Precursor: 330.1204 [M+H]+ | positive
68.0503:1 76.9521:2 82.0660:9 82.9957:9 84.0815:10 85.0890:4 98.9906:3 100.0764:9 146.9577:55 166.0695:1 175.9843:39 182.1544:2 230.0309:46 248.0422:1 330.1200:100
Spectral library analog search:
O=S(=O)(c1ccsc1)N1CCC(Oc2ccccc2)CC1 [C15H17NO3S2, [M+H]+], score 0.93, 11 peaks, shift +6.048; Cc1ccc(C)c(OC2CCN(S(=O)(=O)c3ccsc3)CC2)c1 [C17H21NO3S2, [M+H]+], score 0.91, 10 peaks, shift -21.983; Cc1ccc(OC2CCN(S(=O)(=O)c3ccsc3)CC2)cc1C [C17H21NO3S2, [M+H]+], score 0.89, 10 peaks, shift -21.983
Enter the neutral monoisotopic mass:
329.1119
Identify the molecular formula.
C15H23NO3S2
Deduce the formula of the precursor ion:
C15H24NO3S2+
Formula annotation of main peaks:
230.0309 C9H12NO2S2+; 175.9843 C5H6NO2S2+; 146.9577 C4H3O2S2+; 100.0764 C5H10NO+; 85.0890 C5H11N+; 84.0815 C5H10N+; 82.9957 C4H3S+; 82.0660 C5H8N+
Annotated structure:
O=S(=O)(c1ccsc1)N1CCC(OCC2CCCC2)CC1
Instrument:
Bruker timsTOF Pro 2
Collision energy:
20/40/60 eV combined
